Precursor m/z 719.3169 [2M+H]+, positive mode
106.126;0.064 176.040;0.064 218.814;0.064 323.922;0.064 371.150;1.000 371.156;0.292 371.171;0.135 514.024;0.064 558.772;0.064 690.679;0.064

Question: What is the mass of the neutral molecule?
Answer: 359.1558
Question: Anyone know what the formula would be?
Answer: C18H19F2N5O
Question: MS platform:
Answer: Bruker timsTOF Pro 2
Question: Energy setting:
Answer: 40 eV
Question: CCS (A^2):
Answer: 264.6
